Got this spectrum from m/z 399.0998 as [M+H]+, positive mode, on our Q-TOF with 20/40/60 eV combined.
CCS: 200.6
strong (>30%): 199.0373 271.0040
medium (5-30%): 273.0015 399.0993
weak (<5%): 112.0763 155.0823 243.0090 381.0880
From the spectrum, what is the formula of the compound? C18H17F3N2O3S. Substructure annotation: amide; lactam; benzene ring; thiophene; trifluoromethyl. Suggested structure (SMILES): CC1(CNC(=O)c2ccc(-c3ccc(OC(F)(F)F)cc3)s2)CCC(=O)N1.
